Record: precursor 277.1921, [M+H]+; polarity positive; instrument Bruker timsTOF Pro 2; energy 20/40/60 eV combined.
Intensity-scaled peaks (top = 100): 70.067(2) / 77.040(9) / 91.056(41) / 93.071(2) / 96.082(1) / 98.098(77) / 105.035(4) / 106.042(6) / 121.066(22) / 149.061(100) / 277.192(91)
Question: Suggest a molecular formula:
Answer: C16H24N2O2
Question: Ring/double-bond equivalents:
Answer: 6
Question: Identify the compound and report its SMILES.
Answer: COc1cc(C(=O)N(C)C2CCN(C)CC2)ccc1C
